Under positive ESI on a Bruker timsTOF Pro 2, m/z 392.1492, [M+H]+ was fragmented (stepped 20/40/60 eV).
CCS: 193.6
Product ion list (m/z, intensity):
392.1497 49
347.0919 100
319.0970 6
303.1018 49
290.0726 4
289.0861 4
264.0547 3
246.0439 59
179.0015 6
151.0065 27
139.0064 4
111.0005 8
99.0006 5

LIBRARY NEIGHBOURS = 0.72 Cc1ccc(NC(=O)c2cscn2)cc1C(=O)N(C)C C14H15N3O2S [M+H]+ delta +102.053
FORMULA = C18H22ClN5O3
FRAGMENTS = 347.0919 C16H16ClN4O3+; 303.1018 C15H16ClN4O+; 246.0439 C12H9ClN3O+
NEUTRAL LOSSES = C2H7N (dimethylamine or ethylamine) to 347.0919
SMILES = CN(C)CCN(CC(=O)O)C(=O)c1nc(C2CC2)n(-c2ccccc2Cl)n1
NAME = 2-{1-[1-(2-chlorophenyl)-5-cyclopropyl-1H-1,2,4-triazol-3-yl]-N-[2-(dimethylamino)ethyl]formamido}acetic acid
